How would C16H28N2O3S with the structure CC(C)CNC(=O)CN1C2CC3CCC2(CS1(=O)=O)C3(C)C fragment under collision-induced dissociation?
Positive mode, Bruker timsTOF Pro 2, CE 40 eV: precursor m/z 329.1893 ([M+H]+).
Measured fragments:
265.227(4)
228.105(28)
164.144(22)
135.117(66)
133.102(5)
131.119(14)
109.102(7)
107.086(100)
105.071(9)
97.089(5)
93.070(68)
91.055(26)
81.070(4)
79.054(25)
77.039(15)
74.096(9)
